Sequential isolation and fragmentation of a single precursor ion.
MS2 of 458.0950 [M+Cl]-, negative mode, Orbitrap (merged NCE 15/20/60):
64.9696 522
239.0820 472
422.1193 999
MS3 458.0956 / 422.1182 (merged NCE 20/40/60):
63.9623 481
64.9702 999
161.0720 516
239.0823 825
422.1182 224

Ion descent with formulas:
C22H21ClN3O4S-, minus ClH gives C22H20N3O4S-
Formula: C22H21N3O4S
Smiles: CCN1C(=O)c2cc(S(=O)(=O)NCc3cccc(C)c3)ccc2Oc2cccnc21
